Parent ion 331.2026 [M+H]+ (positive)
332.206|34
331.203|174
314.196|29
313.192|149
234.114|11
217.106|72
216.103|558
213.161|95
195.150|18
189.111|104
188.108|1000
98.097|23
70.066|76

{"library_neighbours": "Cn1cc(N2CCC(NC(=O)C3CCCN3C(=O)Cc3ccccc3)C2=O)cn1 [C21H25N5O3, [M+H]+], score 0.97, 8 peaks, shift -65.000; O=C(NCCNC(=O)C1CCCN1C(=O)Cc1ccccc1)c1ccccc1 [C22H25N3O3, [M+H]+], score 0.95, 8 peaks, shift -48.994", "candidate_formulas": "C14H29F3N2OS (+0.2 ppm), C12H26N8OS (+0.9 ppm), C19H26N2O3 (+3.0 ppm); 25 CHNOPSFCl formulas within 10 ppm", "formula": "C19H26N2O3", "precursor_ion": "C19H27N2O3+", "fragments": "313.192 C19H25N2O2+, 216.103 C13H14NO2+, 188.108 C12H14NO+", "groups": "amide; alcohol; benzene ring; pyrrolidine", "name": "N-{[1-(hydroxymethyl)cyclobutyl]methyl}-1-(2-phenylacetyl)pyrrolidine-2-carboxamide", "smiles": "O=C(NCC1(CO)CCC1)C1CCCN1C(=O)Cc1ccccc1", "instrument": "Bruker timsTOF Pro 2", "collision_energy": "20 eV", "ccs": "181.4"}
